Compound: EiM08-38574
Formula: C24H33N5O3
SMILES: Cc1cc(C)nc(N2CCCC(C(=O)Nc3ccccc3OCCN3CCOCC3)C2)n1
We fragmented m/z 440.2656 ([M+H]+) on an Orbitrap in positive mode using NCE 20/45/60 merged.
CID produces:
{"peak_mz": [70.0651,84.0807,114.0914,125.0709,136.0870,150.1026,162.1027,190.1340,200.1184,218.1290,440.2660], "i": [14,6,100,6,13,4,19,75,2,20,36]}
